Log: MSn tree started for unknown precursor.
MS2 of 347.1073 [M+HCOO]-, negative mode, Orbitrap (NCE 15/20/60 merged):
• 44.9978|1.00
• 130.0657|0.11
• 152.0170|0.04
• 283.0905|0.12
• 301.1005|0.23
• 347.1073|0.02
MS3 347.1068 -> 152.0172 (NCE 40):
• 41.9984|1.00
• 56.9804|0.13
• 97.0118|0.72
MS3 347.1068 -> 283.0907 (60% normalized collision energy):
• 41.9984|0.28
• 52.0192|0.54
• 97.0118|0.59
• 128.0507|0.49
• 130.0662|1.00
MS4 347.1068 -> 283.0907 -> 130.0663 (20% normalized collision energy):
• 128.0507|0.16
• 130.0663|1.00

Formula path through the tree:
C17H19N2O4S- -(C10H13NO3)-> C7H6NOS-
C17H19N2O4S- -(CH4O3)-> C16H15N2OS- -(C7H7NOS)-> C9H8N-
{"formula": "C16H18N2O2S", "name": "1-[(1R,2S)-2-hydroxy-2,3-dihydro-1H-inden-1-yl]-3-[(5-methylthiophen-2-yl)methyl]urea", "smiles": "Cc1ccc(CNC(=O)NC2c3ccccc3CC2O)s1"}
